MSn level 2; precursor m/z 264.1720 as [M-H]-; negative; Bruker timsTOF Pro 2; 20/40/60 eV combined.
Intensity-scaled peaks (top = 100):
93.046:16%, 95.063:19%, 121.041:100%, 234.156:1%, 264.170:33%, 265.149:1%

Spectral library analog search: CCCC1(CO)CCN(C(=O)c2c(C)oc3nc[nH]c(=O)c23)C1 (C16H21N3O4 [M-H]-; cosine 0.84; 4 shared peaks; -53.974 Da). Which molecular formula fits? C14H23N3O2. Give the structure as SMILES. CCCC1(CO)CCN(C(=O)Cc2cc(C)[nH]n2)C1. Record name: 1-[3-(hydroxymethyl)-3-propylpyrrolidin-1-yl]-2-(5-methyl-1H-pyrazol-3-yl)ethan-1-one.
